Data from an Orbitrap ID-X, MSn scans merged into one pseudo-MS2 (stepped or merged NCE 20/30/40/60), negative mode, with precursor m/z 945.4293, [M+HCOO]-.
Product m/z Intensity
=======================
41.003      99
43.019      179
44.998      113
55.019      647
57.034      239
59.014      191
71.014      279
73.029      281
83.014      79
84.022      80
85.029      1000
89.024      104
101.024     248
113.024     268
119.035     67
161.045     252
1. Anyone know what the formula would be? C44H68O19
2. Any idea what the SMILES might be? COC1CC(OC2CCC3(C)C(CCC4C3CCC3(C)C(C5=CC(=O)OC5)C(OC(C)=O)CC43O)C2)OC(C)C1OC1OC(COC2OC(CO)C(O)C(O)C2O)C(O)C(O)C1O
3. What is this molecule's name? challenge-055
4. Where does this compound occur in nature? Nerium oleander
